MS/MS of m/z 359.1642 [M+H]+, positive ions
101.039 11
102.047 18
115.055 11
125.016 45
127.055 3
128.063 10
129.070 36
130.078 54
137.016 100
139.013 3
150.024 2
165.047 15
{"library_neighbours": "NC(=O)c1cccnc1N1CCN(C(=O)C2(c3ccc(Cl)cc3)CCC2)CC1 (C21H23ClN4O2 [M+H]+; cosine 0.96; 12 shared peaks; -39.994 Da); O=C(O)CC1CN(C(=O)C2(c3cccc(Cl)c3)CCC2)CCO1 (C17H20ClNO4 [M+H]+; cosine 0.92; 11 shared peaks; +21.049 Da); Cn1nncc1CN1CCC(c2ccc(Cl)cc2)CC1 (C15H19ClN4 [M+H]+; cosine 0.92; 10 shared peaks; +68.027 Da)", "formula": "C19H23ClN4O", "smiles": "O=C(N1CCCC(Cn2cncn2)C1)C1(c2ccc(Cl)cc2)CCC1", "instrument": "Bruker timsTOF Pro 2", "collision_energy": "60 eV", "ccs": "187.0"}
